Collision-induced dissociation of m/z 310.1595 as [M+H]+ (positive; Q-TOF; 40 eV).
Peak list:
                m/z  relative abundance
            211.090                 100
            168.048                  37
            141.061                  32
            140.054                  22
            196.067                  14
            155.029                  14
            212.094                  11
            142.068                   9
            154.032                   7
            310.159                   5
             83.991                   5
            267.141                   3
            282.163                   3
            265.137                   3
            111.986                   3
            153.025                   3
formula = C15H23N3O2S
rdbe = 6
smiles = CC(C)C1C(=O)NCCN1C(=O)c1cnc(C(C)(C)C)s1
name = 4-(2-tert-butyl-1,3-thiazole-5-carbonyl)-3-(propan-2-yl)piperazin-2-one
